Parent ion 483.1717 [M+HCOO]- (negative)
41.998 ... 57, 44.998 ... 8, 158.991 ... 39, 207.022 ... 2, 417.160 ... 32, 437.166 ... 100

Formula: C20H27FN4O4S
Precursor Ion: C21H28FN4O6S-
Fragments: 437.166 C20H26FN4O4S-, 417.160 C20H25N4O4S-, 41.998 CNO-
Smiles: N(CCCN1CCCC(C)C1)C(=O)c1nc(CCS(=O)(=O)c2ccc(F)cc2)no1
Name: 3-[2-(4-FLUOROBENZENESULFONYL)ETHYL]-N-[3-(3-METHYLPIPERIDIN-1-YL)PROPYL]-1,2,4-OXADIAZOLE-5-CARBOXAMIDE
Instrument: Orbitrap ID-X
Collision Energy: NCE 15
